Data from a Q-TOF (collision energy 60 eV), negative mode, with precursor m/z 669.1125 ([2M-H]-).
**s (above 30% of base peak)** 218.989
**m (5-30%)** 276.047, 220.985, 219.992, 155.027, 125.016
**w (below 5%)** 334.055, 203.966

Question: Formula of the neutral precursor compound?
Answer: C13H18ClNO5S
Question: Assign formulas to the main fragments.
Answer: 276.047 C11H15ClNO3S-, 218.989 C8H8ClO3S-, 155.027 C8H8ClO-, 125.016 C7H6Cl-
Question: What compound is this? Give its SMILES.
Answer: OC(=O)CN(CCC)S(=O)(=O)c1cc(Cl)c(OC)cc1C
Question: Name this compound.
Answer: 2-(N-propyl-5-chloro-4-methoxy-2-methylbenzenesulfonamido)acetic acid
